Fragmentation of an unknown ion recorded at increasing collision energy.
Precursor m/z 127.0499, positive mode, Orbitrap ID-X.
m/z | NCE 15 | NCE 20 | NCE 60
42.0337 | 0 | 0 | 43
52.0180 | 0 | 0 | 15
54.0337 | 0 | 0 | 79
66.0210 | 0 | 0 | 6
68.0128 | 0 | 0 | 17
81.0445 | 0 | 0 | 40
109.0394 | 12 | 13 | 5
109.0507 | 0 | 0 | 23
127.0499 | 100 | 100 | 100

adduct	[M+H]+
formula	C5H6N2O2
name	1-Methyl-1H-imidazole-4-carboxylic acid
smiles	Cn1cnc(C(=O)O)c1
